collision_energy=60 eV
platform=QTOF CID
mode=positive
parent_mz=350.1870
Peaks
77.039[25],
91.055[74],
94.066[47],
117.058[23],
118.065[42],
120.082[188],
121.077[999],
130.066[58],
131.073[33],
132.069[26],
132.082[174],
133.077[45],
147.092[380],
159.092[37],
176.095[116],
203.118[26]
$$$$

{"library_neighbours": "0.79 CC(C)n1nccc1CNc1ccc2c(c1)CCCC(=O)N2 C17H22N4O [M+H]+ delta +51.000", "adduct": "[M+H]+", "formula": "C21H23N3O2", "smiles": "c1c(NC2CCN(c3ccc(C)cc3)C2=O)ccc2c1CCCC(=O)N2"}
